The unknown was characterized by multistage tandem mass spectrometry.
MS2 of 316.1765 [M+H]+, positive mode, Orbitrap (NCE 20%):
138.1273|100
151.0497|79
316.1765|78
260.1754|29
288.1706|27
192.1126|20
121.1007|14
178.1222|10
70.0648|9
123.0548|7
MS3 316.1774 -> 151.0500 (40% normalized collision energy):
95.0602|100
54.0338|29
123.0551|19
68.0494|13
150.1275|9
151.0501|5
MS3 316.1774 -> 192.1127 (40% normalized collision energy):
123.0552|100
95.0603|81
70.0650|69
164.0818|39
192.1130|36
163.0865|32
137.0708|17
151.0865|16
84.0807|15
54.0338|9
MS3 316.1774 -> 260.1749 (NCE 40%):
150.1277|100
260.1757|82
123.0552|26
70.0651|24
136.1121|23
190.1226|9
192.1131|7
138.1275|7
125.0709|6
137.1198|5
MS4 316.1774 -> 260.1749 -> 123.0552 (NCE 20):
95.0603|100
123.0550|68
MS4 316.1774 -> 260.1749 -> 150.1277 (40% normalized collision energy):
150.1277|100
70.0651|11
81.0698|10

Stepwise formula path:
C16H22N5O2+ -(CN2O)-> C15H22N3O+ -(C5H6N2O)-> C10H16N+
{"formula": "C16H21N5O2", "smiles": "C1CC(C2CCCC2)N(C(=O)c2nnn3cc(C)[nH]c(=O)c23)C1"}
